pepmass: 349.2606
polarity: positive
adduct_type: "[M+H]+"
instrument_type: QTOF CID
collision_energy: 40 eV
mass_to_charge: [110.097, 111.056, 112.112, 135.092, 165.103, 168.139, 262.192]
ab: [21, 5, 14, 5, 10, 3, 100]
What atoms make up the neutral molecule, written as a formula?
C19H32N4O2
Which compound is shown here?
4-[(1-{[(2R,3S)-2-(1-methyl-1H-pyrazol-5-yl)oxolan-3-yl]methyl}piperidin-4-yl)methyl]morpholine
Propose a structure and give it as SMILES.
Cn1nccc1C1OCCC1CN1CCC(CN2CCOCC2)CC1
